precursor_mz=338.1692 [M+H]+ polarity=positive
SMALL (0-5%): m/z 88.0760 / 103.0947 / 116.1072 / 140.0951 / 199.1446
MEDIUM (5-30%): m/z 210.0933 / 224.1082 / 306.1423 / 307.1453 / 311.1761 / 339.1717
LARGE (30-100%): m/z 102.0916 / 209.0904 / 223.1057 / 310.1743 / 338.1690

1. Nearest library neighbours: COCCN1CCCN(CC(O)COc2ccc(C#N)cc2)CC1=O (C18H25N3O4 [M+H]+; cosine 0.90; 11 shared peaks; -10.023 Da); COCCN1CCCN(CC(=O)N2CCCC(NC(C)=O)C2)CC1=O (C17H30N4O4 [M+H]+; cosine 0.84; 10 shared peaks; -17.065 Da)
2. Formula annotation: C14H22F3N3O3
3. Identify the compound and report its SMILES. FC(F)(F)CN1CCC(N2CCCN(CCOC)C(=O)C2)C1=O
4. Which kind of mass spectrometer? Bruker timsTOF Pro 2
5. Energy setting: 20 eV
6. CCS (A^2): 166.9
